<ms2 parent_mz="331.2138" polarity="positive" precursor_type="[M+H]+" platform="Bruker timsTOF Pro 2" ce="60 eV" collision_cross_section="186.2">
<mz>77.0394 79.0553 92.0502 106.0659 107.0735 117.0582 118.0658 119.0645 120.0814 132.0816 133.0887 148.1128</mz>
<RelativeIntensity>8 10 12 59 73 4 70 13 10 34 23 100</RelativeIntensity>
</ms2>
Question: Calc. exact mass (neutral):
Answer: 330.2056
Question: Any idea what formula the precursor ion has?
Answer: C18H27N4O2+
Question: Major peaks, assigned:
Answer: 148.1128 C10H14N+, 133.0887 C9H11N+, 132.0816 C9H10N+, 107.0735 C7H9N+, 106.0659 C7H8N+, 92.0502 C6H6N+, 77.0394 C6H5+
Question: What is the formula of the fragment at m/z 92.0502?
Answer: C6H6N+
Question: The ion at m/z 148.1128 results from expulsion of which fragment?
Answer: C8H13N3O2
Question: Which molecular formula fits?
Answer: C18H26N4O2
Question: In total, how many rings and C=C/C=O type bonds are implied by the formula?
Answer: 8
Question: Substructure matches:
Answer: lactam, urea, pyridine
Question: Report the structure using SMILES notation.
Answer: Cc1cccnc1C(NC(=O)N1CC(=O)N(CC2CC2)C1)C(C)C
